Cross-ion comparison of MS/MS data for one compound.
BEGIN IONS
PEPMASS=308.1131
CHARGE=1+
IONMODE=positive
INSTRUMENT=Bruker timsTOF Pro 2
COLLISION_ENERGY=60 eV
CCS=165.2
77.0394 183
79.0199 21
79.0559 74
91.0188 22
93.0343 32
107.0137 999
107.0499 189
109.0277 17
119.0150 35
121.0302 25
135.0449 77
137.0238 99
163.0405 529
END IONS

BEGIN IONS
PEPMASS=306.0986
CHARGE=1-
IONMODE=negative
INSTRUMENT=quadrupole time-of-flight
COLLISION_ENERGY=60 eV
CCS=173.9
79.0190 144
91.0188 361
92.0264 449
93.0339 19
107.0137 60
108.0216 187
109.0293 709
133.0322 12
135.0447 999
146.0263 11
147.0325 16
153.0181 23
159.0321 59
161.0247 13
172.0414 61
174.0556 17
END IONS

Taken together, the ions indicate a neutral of 307.1058 from 308.1131 as [M+H]+; 307.1059 from 306.0986 as [M-H]-.
FORMULA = C15H17NO6
FRAGMENTS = from the [M+H]+ precursor, 163.0405 C9H7O3+, 137.0238 C7H5O3+, 107.0499 C7H7O+, 107.0137 C6H3O2+, 77.0394 C6H5+
SMILES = N1(C(=O)c2cccc3c2OCCO3)CCOC(CC(=O)O)C1
